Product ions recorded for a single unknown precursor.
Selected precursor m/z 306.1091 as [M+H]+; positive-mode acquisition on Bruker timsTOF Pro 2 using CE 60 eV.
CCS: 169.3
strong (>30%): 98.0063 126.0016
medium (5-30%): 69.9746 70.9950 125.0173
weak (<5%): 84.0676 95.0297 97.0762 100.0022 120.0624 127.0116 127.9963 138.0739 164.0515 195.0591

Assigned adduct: [M+H]+. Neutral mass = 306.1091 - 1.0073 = 305.1018 Da.
Tolerance 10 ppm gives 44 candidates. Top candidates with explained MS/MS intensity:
C12H17F2N3O2S +2.8 ppm, 100%
C15H16FN3OS +6.6 ppm, 96%
C11H19N3O5S -8.9 ppm, 96%
Since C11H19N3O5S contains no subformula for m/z 120.0624, and C12H17F2N3O2S yields C5H8F2N+, the latter is preferred.
Going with C12H17F2N3O2S here - most fragments fit it, +2.8 ppm off, RDBE 5.
Annotated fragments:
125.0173 C5H5N2S+, loss of C7H13F2NO2
120.0624 C5H8F2N+, loss of C7H10N2O2S
98.0063 C4H4NS+, loss of C8H14F2N2O2
Observed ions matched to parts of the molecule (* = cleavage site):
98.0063 *c1cc(C)sn1
Record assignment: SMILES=Cc1cc(C(=O)N2CCN(CC(F)(F)CO)CC2)ns1; formula=C12H17F2N3O2S
